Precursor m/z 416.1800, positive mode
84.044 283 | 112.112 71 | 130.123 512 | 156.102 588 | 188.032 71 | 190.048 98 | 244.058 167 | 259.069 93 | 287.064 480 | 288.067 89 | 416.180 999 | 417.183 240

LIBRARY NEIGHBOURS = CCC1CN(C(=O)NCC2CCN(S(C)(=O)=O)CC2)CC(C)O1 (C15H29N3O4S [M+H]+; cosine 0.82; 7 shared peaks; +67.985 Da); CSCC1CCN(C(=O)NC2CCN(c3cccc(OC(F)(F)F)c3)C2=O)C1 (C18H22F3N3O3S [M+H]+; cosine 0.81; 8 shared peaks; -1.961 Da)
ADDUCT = [M+H]+
FORMULA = C19H24F3N3O4
SMILES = CCC1CN(C(=O)NC2CCN(c3cccc(OC(F)(F)F)c3)C2=O)CC(C)O1
INSTRUMENT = Bruker timsTOF Pro 2
COLLISION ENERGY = stepped 20/40/60 eV
CCS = 204.2
